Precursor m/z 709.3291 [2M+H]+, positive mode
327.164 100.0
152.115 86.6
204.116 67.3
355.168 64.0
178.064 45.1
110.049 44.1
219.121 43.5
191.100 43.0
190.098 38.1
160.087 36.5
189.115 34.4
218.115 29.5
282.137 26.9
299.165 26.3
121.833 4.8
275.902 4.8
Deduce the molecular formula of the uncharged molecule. C18H19FN6O. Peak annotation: 355.168 C18H20FN6O+, 160.087 C9H10N3+. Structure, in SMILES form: O=C(c1cn(Cc2cccc(F)c2)nn1)N1CCCC(c2ccn[nH]2)C1. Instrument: Bruker timsTOF Pro 2. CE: 60 eV. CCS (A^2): 247.7.
